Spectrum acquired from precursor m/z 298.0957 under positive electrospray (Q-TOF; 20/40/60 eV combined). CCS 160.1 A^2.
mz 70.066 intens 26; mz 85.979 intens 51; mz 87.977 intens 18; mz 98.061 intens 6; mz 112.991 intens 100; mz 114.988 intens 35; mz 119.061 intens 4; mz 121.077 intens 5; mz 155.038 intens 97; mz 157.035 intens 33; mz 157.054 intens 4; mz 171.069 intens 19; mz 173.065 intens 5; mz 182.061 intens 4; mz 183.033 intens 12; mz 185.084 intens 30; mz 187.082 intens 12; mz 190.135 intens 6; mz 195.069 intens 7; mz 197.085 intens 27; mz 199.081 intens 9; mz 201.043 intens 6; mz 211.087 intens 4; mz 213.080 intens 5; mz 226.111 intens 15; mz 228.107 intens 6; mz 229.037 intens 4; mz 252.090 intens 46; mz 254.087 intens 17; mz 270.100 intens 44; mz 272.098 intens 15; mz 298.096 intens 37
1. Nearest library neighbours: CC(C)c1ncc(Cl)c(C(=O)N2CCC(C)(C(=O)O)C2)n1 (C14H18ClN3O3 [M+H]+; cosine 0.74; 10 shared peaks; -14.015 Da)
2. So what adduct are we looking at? [M+H]+
3. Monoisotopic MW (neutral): 297.0880
4. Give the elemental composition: C13H16ClN3O3
5. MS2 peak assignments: 270.100 C12H17ClN3O2+; 252.090 C12H15ClN3O+; 226.111 C11H17ClN3+; 183.033 C8H8ClN2O+; 155.038 C7H8ClN2+; 112.991 C4H2ClN2+; 98.061 C5H8NO+; 70.066 C4H8N+
6. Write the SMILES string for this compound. CC(C)c1ncc(Cl)c(C(=O)N(CC(=O)O)C2CC2)n1
